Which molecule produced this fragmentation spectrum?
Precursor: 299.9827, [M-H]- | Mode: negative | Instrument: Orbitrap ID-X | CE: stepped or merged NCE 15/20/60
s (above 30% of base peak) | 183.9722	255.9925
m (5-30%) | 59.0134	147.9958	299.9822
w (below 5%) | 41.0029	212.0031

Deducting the [M-H]- adduct from the precursor gives 299.9827 + 1.0073 = 300.9900 Da.
Q: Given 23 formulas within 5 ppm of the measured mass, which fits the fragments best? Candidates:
C9H5FN3O6P -0.1 ppm, 100%
C10H5ClFN3O5 -0.7 ppm, 100%
C12H9Cl2NO4 -2.9 ppm, 100%
Tie-break: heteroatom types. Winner C12H9Cl2NO4 (-2.9 ppm, RDBE 8); runner-up C9H5FN3O6P needs more element kinds.
Here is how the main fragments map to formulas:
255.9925 C11H8Cl2NO2-, loss of carbon dioxide (CO2)
212.0031 C10H8Cl2N-, loss of C2O4
183.9722 C8H4Cl2N-, loss of C4H4O4
147.9958 C8H3ClN-, loss of C4H5ClO4
59.0134 C2H3O2-, loss of C10H5Cl2NO2; acetate or sugar cross-ring ion
Assign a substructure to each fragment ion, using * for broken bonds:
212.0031 *CCc1c(*)[nH]c2cc(Cl)cc(Cl)c12
183.9722 *c1[nH]c2cc(Cl)cc(Cl)c2c1*
59.0134 *CC(=O)O
We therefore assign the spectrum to Clc1cc(Cl)c2c(CCC(=O)O)c(C(=O)O)[nH]c2c1, a compound of formula C12H9Cl2NO4.
